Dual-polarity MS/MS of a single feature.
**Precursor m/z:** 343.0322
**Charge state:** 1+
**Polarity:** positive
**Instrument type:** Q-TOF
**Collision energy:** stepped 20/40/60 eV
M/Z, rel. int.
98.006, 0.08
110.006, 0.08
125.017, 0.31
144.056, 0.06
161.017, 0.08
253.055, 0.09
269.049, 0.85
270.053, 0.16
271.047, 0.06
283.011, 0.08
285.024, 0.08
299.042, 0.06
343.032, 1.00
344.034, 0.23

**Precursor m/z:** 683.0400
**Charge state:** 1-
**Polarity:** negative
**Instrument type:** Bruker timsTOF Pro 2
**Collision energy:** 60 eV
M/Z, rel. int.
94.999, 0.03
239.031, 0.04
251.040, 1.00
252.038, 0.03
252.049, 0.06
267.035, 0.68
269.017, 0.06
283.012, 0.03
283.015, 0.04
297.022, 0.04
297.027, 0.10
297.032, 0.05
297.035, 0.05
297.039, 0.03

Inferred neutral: 342.0249 from 343.0322 as [M+H]+, 342.0236 from 683.0400 as [2M-H]-
- Composition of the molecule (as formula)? C15H10N4O2S2
- Label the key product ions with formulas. from the [2M-H]- precursor, 283.012 C13H7N4S2-, 251.040 C13H7N4S-
- Tentative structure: O=C(O)CSc1nc2ccccc2c2nc(-c3cccs3)nn12
